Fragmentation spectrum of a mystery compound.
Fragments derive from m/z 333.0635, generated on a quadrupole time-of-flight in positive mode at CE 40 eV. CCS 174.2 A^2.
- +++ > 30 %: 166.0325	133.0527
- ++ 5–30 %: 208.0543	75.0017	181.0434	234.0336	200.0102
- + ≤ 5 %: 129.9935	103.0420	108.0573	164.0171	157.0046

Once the [M+H]+ adduct is accounted for, M = 333.0635 - 1.0073 = 332.0562 Da.
Elemental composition C12H11F3N4O2S (+2.2 ppm, RDBE 8), picked from 100 formulas within 10 ppm.
Reading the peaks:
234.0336 C10H8N3O2S+, loss of C2H4F3N
208.0543 C9H10N3OS+, loss of C3H2F3NO
Best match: 1-[3-(3-methoxyphenyl)-1,2,4-thiadiazol-5-yl]-3-(2,2,2-trifluoroethyl)urea (C12H11F3N4O2S), SMILES COc1cccc(-c2nsc(NC(=O)NCC(F)(F)F)n2)c1
